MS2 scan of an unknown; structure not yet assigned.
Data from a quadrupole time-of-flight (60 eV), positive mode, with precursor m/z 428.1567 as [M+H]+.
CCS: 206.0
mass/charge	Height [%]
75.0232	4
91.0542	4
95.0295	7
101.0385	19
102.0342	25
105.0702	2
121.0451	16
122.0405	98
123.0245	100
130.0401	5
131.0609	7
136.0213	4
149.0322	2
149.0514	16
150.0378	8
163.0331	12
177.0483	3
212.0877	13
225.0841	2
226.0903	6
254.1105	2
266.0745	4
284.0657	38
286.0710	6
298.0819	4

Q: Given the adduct [M+H]+, what is the neutral mass? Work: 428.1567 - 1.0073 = 427.1494 Da.
Exam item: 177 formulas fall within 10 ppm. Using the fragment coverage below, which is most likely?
C19H27FN3O3PS -0.1 ppm, 99%
C28H23ClFN -2.1 ppm, 92%
C21H22FN5O2S +3.7 ppm, 99%
Result: C21H22FN5O2S (+3.7 ppm, RDBE 13). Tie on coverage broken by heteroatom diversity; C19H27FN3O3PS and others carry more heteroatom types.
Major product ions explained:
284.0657 C15H11FN3S+, loss of C6H12N2O2
266.0745 C15H12N3S+, loss of C6H11FN2O2
95.0295 C6H4F+, loss of C15H19N5O2S
91.0542 C7H7+, loss of C14H16FN5O2S
75.0232 C6H3+, loss of C15H20FN5O2S
Here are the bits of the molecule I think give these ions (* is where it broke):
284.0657 *Sc1nnc(-c2ccccc2F)n1-c1ccc(C)cc1
266.0745 *Sc1nnc(-c2ccccc2*)n1-c1ccc(C)cc1
95.0295 *c1ccccc1F
91.0542 *c1ccc(C)cc1
Match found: C21H22FN5O2S / Cc1ccc(-n2c(SCC(=O)NC(=O)NC(C)C)nnc2-c2ccccc2F)cc1
